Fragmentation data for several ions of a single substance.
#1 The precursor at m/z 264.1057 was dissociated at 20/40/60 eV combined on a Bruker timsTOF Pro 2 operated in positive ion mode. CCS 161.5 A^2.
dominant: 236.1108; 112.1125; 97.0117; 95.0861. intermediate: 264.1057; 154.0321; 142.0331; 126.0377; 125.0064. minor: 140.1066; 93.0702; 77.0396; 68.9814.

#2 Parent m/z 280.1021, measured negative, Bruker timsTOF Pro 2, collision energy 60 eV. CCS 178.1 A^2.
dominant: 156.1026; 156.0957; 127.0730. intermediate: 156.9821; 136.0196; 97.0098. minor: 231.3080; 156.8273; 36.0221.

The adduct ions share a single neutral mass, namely 281.1090 from 264.1057 as [M+H-H2O]+, 281.1094 from 280.1021 as [M-H]-.
Identify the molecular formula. C14H19NO3S. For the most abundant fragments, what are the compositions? from the [M-H]- precursor, 156.1026 C8H14NO2-. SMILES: O=C(Cc1ccsc1)NCC1(C(=O)O)CCCCC1.
